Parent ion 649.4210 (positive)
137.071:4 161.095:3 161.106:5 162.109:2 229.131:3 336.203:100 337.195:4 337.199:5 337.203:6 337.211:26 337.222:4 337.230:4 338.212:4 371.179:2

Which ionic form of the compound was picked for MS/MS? [2M+Na]+. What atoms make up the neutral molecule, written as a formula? C19H27N3O. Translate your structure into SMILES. CCC(Cc1ccccc1)NC(=O)N(C)Cc1ccn(CC)c1. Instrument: Bruker timsTOF Pro 2. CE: 60 eV. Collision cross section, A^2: 252.6.
